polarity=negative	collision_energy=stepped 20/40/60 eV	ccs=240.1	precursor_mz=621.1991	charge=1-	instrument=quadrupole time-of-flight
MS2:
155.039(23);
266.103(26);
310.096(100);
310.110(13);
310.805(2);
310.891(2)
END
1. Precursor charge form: [2M-H]-
2. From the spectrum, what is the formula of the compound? C14H18ClN3O3
3. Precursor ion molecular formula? C28H35Cl2N6O6-
4. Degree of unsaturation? 7
